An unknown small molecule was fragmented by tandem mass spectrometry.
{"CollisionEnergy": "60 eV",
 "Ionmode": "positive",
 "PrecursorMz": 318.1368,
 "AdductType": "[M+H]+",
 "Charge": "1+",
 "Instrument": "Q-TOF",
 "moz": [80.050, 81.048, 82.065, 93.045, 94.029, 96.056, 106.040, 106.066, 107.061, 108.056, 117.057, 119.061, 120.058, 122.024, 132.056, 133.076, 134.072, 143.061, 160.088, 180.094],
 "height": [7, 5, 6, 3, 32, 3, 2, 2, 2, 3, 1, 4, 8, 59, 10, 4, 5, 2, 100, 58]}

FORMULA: C15H16FN5O2
SMILES: O=C(NCC1CC(F)CN1c1cccnn1)c1ccc(O)nc1
